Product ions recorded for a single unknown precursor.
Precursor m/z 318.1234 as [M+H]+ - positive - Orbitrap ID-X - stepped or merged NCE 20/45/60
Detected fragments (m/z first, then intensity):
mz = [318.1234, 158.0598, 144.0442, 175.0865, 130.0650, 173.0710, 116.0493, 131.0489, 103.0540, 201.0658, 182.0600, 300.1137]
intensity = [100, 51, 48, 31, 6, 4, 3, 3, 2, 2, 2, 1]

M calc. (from [M+H]+): 318.1234 - 1.0073 = 317.1161 Da
For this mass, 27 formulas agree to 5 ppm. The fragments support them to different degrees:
C19H15N3O2 -1.0 ppm, 99%
C10H17FN7O2P -1.3 ppm, 99%
C16H16FN3O3 -4.6 ppm, 100%
Equal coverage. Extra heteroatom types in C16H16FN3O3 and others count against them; C19H15N3O2 stands (-1.0 ppm, RDBE 14).
Going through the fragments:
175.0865 C10H11N2O+, loss of C9H5NO
173.0710 C10H9N2O+, loss of C9H7NO
158.0598 C10H8NO+, loss of C9H8N2O
144.0442 C9H6NO+, loss of C10H10N2O
130.0650 C9H8N+, loss of C10H8N2O2; indolylmethyl (quinolinium)
116.0493 C8H6N+, loss of C11H10N2O2
Give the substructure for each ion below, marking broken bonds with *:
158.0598 *Cc1ccc(-c2ccoc2)nc1
116.0493 *c1c[nH]c2ccccc12
Hence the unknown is O=C(NCc1ccc(-c2ccoc2)nc1)c1c[nH]c2ccccc12, corresponding to C19H15N3O2.
